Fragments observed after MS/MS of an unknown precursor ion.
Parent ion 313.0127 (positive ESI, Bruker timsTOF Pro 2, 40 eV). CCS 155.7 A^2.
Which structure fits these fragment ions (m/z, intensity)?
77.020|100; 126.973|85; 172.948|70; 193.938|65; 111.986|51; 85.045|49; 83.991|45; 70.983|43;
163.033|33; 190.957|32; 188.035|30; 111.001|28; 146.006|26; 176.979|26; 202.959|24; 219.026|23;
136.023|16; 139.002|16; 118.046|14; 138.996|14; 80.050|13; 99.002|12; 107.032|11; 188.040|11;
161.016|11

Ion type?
[M+H]+
Neutral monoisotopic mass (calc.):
312.0050
How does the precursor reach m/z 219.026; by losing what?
C2F2O2
Chemical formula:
C9H10F2N2O4S2
Total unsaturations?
5
Identify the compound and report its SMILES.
O=C(O)c1ncsc1S(=O)(=O)NCCC1CC1(F)F
